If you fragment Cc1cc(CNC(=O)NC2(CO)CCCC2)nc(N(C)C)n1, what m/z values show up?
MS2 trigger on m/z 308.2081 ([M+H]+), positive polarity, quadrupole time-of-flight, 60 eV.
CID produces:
71.061 29 C3H7N2+
80.050 23 C5H6N+
81.070 25 C6H9+
94.065 26 C6H8N+
107.061 33 C6H7N2+
109.077 28 C6H9N2+
138.103 29 C7H12N3+
150.103 100 C8H12N3+
Ion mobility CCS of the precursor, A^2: 176.6
